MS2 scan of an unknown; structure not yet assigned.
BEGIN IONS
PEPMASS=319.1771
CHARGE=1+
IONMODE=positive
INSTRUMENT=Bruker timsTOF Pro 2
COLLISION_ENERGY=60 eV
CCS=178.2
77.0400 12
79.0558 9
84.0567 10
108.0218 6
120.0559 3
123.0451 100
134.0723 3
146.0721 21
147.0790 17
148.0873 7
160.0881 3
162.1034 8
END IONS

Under [M+H]+, neutral M equals 319.1771 - 1.0073 = 318.1698 Da.
10 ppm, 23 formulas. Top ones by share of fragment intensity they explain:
C16H22N4O3 +2.0 ppm, 100%
C14H27N2O4P -3.2 ppm, 92%
C9H19FN10O2 +6.8 ppm, 100%
Rather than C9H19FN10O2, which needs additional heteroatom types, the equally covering C16H22N4O3 is selected (+2.0 ppm, RDBE 8).
Fragment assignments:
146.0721 C8H8N3+, loss of C8H15NO3
123.0451 C7H7O2+, loss of C9H16N4O
84.0567 C3H6N3+, loss of C13H17NO3
79.0558 C6H7+, loss of C10H16N4O3
77.0400 C6H5+, loss of C10H18N4O3
Fragment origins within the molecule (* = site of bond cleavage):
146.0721 *C1CC(c2nncn2C)CC1*
123.0451 *C(=O)c1ccc(CC)o1
84.0567 *c1nncn1C
Our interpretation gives 5-ethyl-N-{[(1R,2R,4S)-2-hydroxy-4-(4-methyl-4H-1,2,4-triazol-3-yl)cyclopentyl]methyl}furan-2-carboxamide (C16H22N4O3): CCc1ccc(C(=O)NCC2CC(c3nncn3C)CC2O)o1
